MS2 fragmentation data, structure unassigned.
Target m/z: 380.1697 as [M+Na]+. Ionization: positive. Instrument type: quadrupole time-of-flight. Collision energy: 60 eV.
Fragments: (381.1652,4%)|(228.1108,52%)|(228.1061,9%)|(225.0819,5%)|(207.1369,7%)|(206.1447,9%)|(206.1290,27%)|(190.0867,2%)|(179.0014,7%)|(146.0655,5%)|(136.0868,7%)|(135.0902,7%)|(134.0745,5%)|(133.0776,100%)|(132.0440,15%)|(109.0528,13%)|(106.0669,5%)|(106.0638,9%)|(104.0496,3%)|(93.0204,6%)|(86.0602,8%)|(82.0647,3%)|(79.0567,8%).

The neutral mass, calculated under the [M+Na]+ assumption, is 380.1697 - 22.9892 = 357.1805 Da.
46 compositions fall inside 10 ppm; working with C18H23N5O3 (+1.1 ppm; RDBE 10).
Working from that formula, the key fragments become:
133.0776 C8H9N2+, loss of C10H14N3NaO3
106.0669 C7H8N+, loss of C11H15N4NaO3
106.0638 C5H9NNa+, loss of C13H14N4O3
86.0602 C4H8NO+, loss of C14H15N4NaO2
Substructures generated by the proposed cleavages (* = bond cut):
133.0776 *Cn1cc2c(n1)C(*)CCC2
86.0602 *CC(=O)N(C)C
What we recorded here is N-{2-[(dimethylcarbamoyl)methyl]-4,5,6,7-tetrahydro-2H-indazol-7-yl}-4-methoxypyridine-2-carboxamide, with formula C18H23N5O3 and SMILES O(C)c1ccnc(C(=O)NC2CCCc3cn(CC(=O)N(C)C)nc32)c1.
Caveat: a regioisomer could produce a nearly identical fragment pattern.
